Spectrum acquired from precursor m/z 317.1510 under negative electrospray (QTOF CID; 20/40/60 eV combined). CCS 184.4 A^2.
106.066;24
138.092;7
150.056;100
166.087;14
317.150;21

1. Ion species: [M-H]-
2. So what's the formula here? C17H22N2O4
3. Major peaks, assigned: 166.087 C9H12NO2-, 150.056 C8H8NO2-, 138.092 C8H12NO-, 106.066 C7H8N-
4. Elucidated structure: Cc1ccc(C(=O)O)cc1NC(=O)CCC(=O)NC1CCCC1
